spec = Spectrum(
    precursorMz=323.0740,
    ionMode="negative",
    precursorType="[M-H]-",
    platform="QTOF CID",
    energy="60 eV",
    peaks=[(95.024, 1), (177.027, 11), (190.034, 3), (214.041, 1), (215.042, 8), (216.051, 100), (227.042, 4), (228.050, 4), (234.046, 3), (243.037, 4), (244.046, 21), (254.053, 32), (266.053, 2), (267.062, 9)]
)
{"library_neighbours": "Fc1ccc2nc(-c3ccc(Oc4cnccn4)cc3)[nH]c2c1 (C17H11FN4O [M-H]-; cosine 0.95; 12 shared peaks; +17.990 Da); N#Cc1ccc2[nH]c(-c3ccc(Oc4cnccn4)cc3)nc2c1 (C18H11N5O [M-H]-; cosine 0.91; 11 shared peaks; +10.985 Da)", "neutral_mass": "324.0823", "formula": "C17H10F2N4O", "fragments": "244.046 C13H6F2N2O-, 243.037 C13H5F2N2O-, 228.050 C13H6F2N2-, 216.051 C12H6F2N2-, 215.042 C12H5F2N2-", "smiles": "Fc1cc2nc(-c3ccc(Oc4cnccn4)cc3)[nH]c2cc1F"}
